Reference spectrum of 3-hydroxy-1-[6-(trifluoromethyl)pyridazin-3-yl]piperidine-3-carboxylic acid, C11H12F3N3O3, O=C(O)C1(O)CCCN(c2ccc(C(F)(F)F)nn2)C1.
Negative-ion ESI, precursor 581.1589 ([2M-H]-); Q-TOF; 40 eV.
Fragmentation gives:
m/z (Th),Height,assignment
162.0284,3,C5H3F3N3-
244.0707,2,C10H9F3N3O-
246.0862,8,C10H11F3N3O-
290.0758,100,C11H11F3N3O3-
CCS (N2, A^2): 223.8
